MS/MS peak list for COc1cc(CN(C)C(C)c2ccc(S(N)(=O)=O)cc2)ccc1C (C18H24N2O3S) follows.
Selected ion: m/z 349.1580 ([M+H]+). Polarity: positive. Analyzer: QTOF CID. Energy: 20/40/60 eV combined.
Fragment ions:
77.039,5|79.055,3|91.055,4|92.062,2|103.055,7|105.070,8|120.057,7|135.081,100|184.043,3|349.159,3
CCS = 188.6
